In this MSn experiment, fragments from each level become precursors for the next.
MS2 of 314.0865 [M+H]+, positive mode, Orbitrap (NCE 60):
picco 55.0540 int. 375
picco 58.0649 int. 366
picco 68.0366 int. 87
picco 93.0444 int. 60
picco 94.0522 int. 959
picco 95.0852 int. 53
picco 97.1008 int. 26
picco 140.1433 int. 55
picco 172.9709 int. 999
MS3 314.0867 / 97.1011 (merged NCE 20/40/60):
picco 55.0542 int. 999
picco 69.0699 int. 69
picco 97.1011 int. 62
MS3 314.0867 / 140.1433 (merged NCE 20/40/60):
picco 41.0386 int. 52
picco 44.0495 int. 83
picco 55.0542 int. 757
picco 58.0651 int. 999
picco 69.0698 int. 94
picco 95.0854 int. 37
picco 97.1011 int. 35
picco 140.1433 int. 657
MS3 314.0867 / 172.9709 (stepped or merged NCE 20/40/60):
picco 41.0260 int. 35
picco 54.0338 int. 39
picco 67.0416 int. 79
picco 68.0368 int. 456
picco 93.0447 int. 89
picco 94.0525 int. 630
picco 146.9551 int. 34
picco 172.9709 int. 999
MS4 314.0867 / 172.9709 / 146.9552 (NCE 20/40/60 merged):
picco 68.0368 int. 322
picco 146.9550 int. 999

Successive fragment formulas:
C13H21BrN3O+, minus C6H8BrN3O gives C7H13+
C13H21BrN3O+, minus C4H3BrN2O gives C9H18N+
C13H21BrN3O+, minus C8H15NO gives C5H6BrN2+, minus C2H2 gives C3H4BrN2+
{"formula": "C13H20BrN3O", "smiles": "CC(C(=O)NCCC1CCCC1)n1cc(Br)cn1"}
